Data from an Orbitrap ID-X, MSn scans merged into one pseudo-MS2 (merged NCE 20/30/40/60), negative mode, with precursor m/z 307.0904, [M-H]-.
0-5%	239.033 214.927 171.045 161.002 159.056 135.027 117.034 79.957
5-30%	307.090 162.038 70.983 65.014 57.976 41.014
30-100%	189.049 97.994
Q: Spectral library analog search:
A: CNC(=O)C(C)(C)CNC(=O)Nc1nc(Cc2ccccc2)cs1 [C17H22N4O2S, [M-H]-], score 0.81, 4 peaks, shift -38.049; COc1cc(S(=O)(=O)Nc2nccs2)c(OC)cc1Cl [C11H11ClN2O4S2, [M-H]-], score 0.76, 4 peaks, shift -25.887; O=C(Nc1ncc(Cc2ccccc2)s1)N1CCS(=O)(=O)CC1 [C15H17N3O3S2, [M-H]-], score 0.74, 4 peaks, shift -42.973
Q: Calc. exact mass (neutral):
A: 308.0983
Q: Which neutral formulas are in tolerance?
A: C7H16ClF3N6O2 (+0.5 ppm), C15H14F2N2O3 (+1.4 ppm), C18H16N2OS (-2.1 ppm), C12H21ClF4S (-3.8 ppm); 28 CHNOPSFCl formulas within 5 ppm
Q: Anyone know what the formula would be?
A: C18H16N2OS
Q: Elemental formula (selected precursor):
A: C18H15N2OS-
Q: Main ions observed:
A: 189.049 C10H9N2S-; 97.994 C3H2N2S-
Q: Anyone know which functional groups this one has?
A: amide, benzene ring, thiazole
Q: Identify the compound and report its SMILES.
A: c1nc(NC(=O)Cc2ccccc2)sc1Cc1ccccc1
